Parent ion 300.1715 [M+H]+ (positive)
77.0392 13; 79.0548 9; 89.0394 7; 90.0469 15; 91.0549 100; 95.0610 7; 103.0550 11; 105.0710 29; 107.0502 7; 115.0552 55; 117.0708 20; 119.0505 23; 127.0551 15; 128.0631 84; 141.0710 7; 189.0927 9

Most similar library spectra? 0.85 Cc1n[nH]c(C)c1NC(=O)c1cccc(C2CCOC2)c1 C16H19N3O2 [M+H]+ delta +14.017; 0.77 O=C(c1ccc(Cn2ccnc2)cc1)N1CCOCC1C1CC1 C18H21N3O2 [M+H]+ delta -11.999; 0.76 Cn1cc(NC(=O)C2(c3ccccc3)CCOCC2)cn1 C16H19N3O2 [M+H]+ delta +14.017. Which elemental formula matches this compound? C17H21N3O2. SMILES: c1ccc(C(=O)Nc2c(C)n[nH]c2C)cc1C1CCCOC1. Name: N-(3,5-dimethyl-1H-pyrazol-4-yl)-3-(oxan-3-yl)benzamide. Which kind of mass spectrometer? Bruker timsTOF Pro 2. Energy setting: 60 eV. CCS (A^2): 184.8.
